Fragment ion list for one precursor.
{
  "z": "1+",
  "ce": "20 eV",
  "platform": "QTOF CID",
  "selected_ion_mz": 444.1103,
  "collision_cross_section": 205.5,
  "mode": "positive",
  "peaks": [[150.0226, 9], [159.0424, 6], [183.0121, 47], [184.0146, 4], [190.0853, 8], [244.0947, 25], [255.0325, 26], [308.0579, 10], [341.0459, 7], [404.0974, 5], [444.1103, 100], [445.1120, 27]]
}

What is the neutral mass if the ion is [M+H]+? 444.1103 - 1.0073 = 443.1030 Da.
How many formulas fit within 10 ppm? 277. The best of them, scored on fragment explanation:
C21H22ClF3NO2P +0.3 ppm, 84%
C24H18N3O4P -1.1 ppm, 81%
C20H20F3NO5S +3.6 ppm, 84%
Fragment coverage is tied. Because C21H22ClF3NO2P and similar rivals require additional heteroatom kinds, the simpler C20H20F3NO5S is chosen (+3.6 ppm; RDBE 10).
Taking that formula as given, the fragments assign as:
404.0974 C20H19FNO5S+, loss of F2H2
255.0325 C11H11O5S+, loss of C9H10F3N
244.0947 C12H13F3NO+, loss of C8H8O4S
159.0424 C8H6F3+, loss of C12H15NO5S
150.0226 C4H8NO3S+, loss of C16H13F3O2
Fragmentation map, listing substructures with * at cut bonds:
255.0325 *C(=O)CCS(=O)(=O)c1ccc2c(c1)OCCO2
244.0947 *CCC(=O)N(C)Cc1ccc(C(F)(F)F)cc1
159.0424 *Cc1ccc(C(F)(F)F)cc1
150.0226 *N(C)C(=O)CCS(*)(=O)=O
Formula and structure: C20H20F3NO5S; CN(Cc1ccc(C(F)(F)F)cc1)C(=O)CCS(=O)(=O)c1ccc2c(c1)OCCO2
